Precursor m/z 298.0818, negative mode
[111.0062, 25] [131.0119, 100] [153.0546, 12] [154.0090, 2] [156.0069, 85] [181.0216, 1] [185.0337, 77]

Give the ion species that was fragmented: [M-H]-. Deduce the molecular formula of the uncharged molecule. C13H12F3N3O2. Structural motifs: benzene ring; aryl fluoride. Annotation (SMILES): C(Nc1nnc(C2CCCO2)o1)c1cc(F)c(F)c(F)c1. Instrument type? Bruker timsTOF Pro 2. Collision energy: 40 eV. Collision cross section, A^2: 168.0.
